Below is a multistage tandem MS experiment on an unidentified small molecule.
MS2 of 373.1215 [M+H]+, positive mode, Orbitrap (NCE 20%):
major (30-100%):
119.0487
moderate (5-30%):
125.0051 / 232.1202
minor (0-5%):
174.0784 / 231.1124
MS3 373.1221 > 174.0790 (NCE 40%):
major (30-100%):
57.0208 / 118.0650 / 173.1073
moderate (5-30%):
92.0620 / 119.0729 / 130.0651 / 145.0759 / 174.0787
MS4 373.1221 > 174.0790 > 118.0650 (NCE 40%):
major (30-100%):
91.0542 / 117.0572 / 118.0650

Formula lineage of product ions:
C19H21N2O4S+ -(C9H11O3S)-> C10H10N2O+
Question: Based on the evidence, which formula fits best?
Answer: C19H20N2O4S
Question: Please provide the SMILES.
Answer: COCCNc1oc(-c2ccccc2C)nc1S(=O)(=O)c1ccccc1
